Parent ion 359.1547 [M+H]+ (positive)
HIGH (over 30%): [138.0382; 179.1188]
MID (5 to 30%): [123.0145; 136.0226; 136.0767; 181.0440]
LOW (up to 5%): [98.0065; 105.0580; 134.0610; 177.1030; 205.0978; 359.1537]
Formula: C18H22N4O2S
Fragments: 181.0440 C8H9N2OS+; 179.1188 C10H15N2O+; 138.0382 C7H8NS+; 136.0767 C8H10NO+; 136.0226 C7H6NS+; 134.0610 C8H8NO+; 123.0145 C6H5NS+; 98.0065 C4H4NS+
Name: N-[cyclopropyl(1,3-thiazol-2-yl)methyl]-4-(3-hydroxyphenyl)piperazine-1-carboxamide
Smiles: O=C(NC(c1nccs1)C1CC1)N1CCN(c2cccc(O)c2)CC1
Instrument: Bruker timsTOF Pro 2
Collision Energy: stepped 20/40/60 eV
Ccs: 190.7
